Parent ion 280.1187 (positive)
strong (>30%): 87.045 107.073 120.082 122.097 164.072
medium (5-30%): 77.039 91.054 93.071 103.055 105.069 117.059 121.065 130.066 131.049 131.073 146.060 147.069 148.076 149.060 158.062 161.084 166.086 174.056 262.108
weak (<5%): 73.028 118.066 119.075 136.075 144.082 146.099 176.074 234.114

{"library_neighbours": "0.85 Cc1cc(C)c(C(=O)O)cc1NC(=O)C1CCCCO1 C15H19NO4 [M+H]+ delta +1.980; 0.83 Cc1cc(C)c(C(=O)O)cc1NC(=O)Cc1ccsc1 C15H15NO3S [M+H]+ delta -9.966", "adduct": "[M+H]+", "candidate_formulas": "C15H13N5O (-2.1 ppm), C14H17NO5 (+2.7 ppm), C8H18N5O4P (+6.4 ppm); 19 CHNOPSFCl formulas within 10 ppm", "formula": "C14H17NO5", "fragments": "164.072 C9H10NO2+; 122.097 C8H12N+; 120.082 C8H10N+; 107.073 C7H9N+; 87.045 C4H7O2+", "smiles": "Cc1cc(C)c(C(=O)O)cc1NC(=O)C1COCCO1", "instrument": "Bruker timsTOF Pro 2", "collision_energy": "40 eV"}
